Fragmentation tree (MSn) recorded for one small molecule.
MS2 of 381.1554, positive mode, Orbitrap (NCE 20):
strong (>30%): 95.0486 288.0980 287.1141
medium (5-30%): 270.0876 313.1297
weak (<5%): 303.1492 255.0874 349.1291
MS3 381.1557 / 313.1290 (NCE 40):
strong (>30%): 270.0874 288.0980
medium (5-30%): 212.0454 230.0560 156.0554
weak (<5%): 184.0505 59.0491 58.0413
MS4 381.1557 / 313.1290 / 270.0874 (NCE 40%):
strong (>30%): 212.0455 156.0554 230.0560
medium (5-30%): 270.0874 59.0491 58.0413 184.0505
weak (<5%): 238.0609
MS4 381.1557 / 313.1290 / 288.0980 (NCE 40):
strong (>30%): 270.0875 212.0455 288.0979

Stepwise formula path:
C20H21N4O4+, minus C4H4O gives C16H17N4O3+, minus C2H5N gives C14H12N3O3+
{"adduct": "[M+H]+", "formula": "C20H20N4O4", "smiles": "COCCn1c(=O)c2cc(C(=O)NC(C)c3ccco3)nn2c2ccccc21", "name": "N-[1-(FURAN-2-YL)ETHYL]-5-(2-METHOXYETHYL)-4-OXO-4H,5H-PYRAZOLO[1,5-A]QUINOXALINE-2-CARBOXAMIDE"}
